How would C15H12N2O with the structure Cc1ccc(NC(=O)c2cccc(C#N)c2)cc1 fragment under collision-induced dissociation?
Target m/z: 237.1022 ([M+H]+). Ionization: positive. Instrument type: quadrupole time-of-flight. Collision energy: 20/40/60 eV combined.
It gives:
Product m/z | 102.034 | 130.029 | 237.103 | 75.023 | 76.018 | 74.015 | 109.065 | 219.093 | 106.065 | 91.054 | 134.060
I | 100 | 89 | 61 | 14 | 5 | 4 | 4 | 3 | 3 | 3 | 2
